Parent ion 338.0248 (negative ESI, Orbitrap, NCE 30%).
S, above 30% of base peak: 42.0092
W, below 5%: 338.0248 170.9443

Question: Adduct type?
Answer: [M-H]-
Question: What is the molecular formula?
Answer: C12H14BrN5O2
Question: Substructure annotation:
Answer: amide; benzene ring; aryl bromide
Question: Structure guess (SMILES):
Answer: CCCn1nnnc1NC(=O)COc1ccc(Br)cc1
